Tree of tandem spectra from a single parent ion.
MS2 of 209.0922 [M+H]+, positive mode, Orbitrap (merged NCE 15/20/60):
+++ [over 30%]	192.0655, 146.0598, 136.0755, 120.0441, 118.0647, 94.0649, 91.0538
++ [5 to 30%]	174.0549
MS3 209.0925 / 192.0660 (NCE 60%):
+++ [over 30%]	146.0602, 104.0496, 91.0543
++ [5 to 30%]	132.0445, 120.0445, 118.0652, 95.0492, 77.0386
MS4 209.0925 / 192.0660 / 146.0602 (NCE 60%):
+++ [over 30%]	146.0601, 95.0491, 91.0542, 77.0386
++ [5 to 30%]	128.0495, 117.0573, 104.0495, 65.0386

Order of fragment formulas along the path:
C10H13N2O3+, minus H3N gives C10H10NO3+, minus CH2O2 gives C9H8NO+
{"formula": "C10H12N2O3", "class": "Carbonyl compounds", "smiles": "C(C(=O)c1ccccc1N)C(N)C(=O)O", "name": "kynurenine", "reported_from": "Homo sapiens"}
